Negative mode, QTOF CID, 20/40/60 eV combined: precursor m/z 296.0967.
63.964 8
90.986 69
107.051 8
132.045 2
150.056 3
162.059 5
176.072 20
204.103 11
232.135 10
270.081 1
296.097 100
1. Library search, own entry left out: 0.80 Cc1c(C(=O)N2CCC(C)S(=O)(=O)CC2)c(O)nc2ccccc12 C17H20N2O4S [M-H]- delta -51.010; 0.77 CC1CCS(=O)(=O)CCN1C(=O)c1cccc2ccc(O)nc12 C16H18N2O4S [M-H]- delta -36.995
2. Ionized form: [M-H]-
3. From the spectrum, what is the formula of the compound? C14H19NO4S
4. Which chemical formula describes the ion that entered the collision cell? C14H18NO4S-
5. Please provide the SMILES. Cc1ccc(O)c(C(=O)N2CCC(C)S(=O)(=O)CC2)c1
6. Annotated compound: 4-(2-hydroxy-5-methylbenzoyl)-7-methyl-1lambda6,4-thiazepane-1,1-dione
